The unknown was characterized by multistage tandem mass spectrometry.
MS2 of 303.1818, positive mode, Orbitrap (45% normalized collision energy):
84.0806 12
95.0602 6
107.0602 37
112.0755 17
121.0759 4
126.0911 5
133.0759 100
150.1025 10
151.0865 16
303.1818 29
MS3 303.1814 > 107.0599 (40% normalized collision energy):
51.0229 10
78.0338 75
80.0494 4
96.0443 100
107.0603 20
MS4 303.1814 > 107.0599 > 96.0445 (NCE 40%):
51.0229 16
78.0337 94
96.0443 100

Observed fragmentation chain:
C16H23N4O2+ -(C10H16N2O2)-> C6H7N2+
1. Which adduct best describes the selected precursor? [M+H]+
2. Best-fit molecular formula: C16H22N4O2
3. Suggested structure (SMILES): CC(=O)N1CCC(C(=O)NC2CN(c3ccccn3)C2)CC1
